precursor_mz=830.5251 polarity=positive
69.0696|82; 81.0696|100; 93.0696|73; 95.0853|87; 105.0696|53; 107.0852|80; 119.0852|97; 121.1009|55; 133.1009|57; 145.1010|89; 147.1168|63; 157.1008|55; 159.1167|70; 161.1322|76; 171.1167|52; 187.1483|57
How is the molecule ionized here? [M+NH4]+. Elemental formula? C43H72O14. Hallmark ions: 69.0696 = prenyl cation. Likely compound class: Steroidal glycosides. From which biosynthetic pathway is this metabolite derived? Terpenoids / Triterpenoids / Cucurbitane triterpenoids. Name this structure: Karaviloside V. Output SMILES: COC1C=C2C(CCC(OC3OC(CO)C(O)C(O)C3O)C2(C)C)C2(C)CCC3(C)C(C(C)C(O)C(C=C(C)C)OC4OC(CO)C(O)C(O)C4O)CCC3(C)C12. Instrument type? Orbitrap ID-X. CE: NCE 60.
